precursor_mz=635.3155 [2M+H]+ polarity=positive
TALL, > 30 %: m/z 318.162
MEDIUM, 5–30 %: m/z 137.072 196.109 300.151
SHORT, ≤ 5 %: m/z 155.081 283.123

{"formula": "C17H20FN3O2", "fragments": "300.151 C17H19FN3O+", "name": "5-(3-fluorophenyl)-1-[1-(propan-2-yl)-1H-imidazole-4-carbonyl]pyrrolidin-3-ol", "smiles": "CC(C)n1cnc(C(=O)N2CC(O)CC2c2cccc(F)c2)c1", "instrument": "Bruker timsTOF Pro 2", "collision_energy": "stepped 20/40/60 eV", "ccs": "252.3"}
